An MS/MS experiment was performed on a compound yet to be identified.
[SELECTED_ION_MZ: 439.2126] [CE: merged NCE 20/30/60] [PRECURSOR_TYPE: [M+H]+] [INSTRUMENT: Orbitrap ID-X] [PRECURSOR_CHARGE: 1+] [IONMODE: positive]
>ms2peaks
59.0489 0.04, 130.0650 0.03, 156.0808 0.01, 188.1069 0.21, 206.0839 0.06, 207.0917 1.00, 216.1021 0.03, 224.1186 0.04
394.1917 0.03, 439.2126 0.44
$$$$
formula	C27H26N4O2
rdbe	17
smiles	COCCn1cc(CC(=O)NC(c2ccccc2)c2nc3ccccc3[nH]2)c2ccccc21
